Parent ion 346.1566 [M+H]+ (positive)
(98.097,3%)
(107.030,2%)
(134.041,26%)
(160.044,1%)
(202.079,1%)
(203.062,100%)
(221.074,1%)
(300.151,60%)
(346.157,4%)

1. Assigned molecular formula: C18H20FN3O3
2. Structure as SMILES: Cn1nc(C(=O)NC2(C(=O)O)CCCCC2)cc1-c1ccc(F)cc1
3. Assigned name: 1-[5-(4-fluorophenyl)-1-methyl-1H-pyrazole-3-amido]cyclohexane-1-carboxylic acid
4. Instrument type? Bruker timsTOF Pro 2
5. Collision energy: stepped 20/40/60 eV
6. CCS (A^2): 183.8
